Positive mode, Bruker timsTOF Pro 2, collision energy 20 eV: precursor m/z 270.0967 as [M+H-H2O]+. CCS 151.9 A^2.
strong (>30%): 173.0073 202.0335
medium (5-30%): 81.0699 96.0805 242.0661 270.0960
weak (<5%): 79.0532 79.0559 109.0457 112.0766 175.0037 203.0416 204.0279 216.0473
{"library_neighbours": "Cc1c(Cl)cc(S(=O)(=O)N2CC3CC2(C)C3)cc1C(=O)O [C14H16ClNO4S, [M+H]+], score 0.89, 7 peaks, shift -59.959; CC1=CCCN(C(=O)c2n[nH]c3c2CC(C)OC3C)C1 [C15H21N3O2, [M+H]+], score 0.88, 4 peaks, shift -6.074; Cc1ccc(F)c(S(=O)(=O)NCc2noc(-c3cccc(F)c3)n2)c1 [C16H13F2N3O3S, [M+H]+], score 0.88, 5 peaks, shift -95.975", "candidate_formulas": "C13H18FNO3S (+2.9 ppm), C10H23Cl2N3S (+3.5 ppm), C10H22FNO3S2 (-8.8 ppm); 29 CHNOPSFCl formulas within 10 ppm", "formula": "C13H18FNO3S", "precursor_ion": "C13H17FNO2S+", "fragments": "242.0661 C11H13FNO2S+; 202.0335 C8H9FNO2S+; 173.0073 C7H6FO2S+; 96.0805 C6H10N+; 81.0699 C6H9+", "smiles": "c1(S(=O)(=O)NCCC2CCCO2)ccc(C)cc1F"}
